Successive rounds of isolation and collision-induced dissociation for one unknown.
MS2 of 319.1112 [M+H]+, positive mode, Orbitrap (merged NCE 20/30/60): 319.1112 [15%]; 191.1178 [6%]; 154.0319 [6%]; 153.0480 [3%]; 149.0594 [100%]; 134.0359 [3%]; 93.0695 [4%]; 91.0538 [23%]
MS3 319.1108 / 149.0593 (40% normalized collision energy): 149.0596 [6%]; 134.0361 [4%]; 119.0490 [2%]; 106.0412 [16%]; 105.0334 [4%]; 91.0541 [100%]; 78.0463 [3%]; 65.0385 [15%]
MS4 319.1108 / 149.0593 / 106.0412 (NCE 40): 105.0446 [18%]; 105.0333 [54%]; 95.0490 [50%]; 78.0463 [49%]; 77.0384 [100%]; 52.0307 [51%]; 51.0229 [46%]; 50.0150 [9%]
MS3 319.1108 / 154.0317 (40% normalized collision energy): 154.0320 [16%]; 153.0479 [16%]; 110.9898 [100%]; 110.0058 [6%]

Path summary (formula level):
C16H19N2O3S+, minus C7H10N2OS gives C9H9O2+, minus C2H3O gives C7H6O+
C16H19N2O3S+, minus C9H11NO2 gives C7H8NOS+
1. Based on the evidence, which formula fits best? C16H18N2O3S
2. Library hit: N-(2-{[(2-methoxy-3-methylphenyl)carbonyl]amino}ethyl)thiophene-2-carboxamide
3. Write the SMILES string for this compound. COc1c(C)cccc1C(=O)NCCNC(=O)c1cccs1
